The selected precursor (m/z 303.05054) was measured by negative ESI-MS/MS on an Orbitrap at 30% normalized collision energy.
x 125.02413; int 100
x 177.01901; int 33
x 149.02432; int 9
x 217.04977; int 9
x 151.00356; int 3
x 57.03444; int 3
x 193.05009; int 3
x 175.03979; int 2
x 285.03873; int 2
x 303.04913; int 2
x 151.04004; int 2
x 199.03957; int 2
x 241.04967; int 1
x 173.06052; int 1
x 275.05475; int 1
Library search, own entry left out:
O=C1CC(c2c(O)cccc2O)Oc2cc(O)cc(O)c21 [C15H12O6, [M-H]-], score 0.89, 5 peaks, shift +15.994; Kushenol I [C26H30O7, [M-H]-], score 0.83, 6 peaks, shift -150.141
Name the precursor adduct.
[M-H]-
Neutral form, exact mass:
304.0583
Which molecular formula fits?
C15H12O7
Which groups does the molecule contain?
ketone, phenol, alcohol, benzene ring
SMILES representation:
c1(O)cc(O)cc2c1C(=O)C(O)C(c1c(O)cccc1O)O2
